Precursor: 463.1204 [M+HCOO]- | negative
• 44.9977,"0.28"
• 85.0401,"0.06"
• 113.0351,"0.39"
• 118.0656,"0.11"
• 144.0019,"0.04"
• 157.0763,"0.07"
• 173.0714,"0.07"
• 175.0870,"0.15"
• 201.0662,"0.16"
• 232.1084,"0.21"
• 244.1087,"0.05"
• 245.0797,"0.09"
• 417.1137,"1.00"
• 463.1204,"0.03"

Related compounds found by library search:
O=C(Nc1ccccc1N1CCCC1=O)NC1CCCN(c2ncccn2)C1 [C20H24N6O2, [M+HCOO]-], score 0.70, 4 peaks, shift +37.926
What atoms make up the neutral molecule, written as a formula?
C20H20ClFN4O3
Top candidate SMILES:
CNC(=O)CNC(=O)c1cccc(NC2CCN(c3ccc(Cl)c(F)c3)C2=O)c1
MS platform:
Orbitrap ID-X
Energy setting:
merged NCE 15/20/60
